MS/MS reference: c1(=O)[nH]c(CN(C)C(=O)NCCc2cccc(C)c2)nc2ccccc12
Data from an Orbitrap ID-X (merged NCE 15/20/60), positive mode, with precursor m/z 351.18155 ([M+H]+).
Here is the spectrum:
strong, over 30%: 147.05497 [C8H7N2O+],190.09743 [C10H12N3O+]. medium, 5 to 30%: 44.04938 [C2H6N+]. weak, up to 5%: 119.08526 [C9H11+],129.04439 [C8H5N2+],130.02846 [C8H4NO+],216.07708 [C11H10N3O2+],351.18237 [C20H23N4O2+].
